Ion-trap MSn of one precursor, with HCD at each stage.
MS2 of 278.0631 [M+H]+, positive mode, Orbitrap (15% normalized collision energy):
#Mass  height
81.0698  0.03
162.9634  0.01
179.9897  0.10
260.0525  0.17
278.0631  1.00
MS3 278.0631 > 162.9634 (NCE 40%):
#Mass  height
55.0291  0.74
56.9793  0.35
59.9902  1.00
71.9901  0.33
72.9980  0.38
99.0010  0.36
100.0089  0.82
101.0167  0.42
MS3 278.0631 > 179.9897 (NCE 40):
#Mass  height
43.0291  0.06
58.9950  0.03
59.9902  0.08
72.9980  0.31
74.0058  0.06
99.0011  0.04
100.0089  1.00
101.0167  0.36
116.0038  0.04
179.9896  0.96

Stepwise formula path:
C9H16N3O3S2+ -(C6H13NO)-> C3H3N2O2S2+
C9H16N3O3S2+ -(C6H10O)-> C3H6N3O2S2+
Q: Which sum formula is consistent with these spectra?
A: C9H15N3O3S2
Q: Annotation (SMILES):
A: NS(=O)(=O)c1cnc(NC2CCCC(O)C2)s1
